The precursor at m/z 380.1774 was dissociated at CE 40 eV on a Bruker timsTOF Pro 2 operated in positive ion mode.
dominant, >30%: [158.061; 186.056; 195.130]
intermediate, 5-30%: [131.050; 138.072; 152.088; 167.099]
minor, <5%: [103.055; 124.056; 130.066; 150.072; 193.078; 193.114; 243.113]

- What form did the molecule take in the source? [M+H]+
- Determine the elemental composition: C22H22FN3O2
- Output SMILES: O=C(Cc1cc2ccccc2c(=O)[nH]1)N1CCCN(c2ccccc2F)CC1
